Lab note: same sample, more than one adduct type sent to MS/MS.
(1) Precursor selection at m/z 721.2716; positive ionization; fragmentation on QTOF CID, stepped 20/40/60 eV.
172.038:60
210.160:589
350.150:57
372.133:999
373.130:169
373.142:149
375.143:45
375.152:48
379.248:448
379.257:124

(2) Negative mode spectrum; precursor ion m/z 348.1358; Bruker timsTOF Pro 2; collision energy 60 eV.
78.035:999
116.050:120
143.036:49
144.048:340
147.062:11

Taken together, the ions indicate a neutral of 349.1412 from 721.2716 as [2M+Na]+; 349.1431 from 348.1358 as [M-H]-.
1. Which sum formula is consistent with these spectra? C20H19N3O3
2. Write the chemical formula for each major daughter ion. from the [2M+Na]+ precursor, 372.133 C20H19N3NaO3+; 172.038 C10H6NO2+
3. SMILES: O=C(c1cccc2ccc(O)nc12)N1CCC(OCc2ccncc2)C1
